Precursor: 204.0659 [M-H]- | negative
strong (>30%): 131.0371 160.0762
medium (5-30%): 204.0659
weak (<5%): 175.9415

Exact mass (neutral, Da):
205.0739
Give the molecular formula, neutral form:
C11H11NO3
Which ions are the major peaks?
160.0762 C10H10NO-; 131.0371 C8H5NO-
Structure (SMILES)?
C(C)Oc1cccc2[nH]c(C(=O)O)cc12
MS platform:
Orbitrap ID-X
Which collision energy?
NCE 15/20/60 merged
